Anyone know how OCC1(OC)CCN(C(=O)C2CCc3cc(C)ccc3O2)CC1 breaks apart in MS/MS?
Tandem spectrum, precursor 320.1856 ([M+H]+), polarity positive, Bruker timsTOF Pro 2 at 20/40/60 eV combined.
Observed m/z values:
HIGH: 288.1597	147.0813	119.0863 | MID: 320.1860	168.1027	121.0655	117.0707	114.0919	96.0812	91.0546 | LOW: 270.1496	132.0576
